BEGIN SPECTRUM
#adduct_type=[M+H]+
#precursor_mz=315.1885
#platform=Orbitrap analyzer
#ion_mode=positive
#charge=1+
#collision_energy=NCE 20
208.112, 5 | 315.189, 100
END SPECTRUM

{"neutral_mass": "314.1817", "formula": "C19H26N2S", "class": "Organoheterocyclic compounds > Quinolines and derivatives > Indoloquinolines", "smiles": "CCCN1CC(CSC)CC2c3cccc4[nH]cc(c34)CC21", "name": "pergolide"}
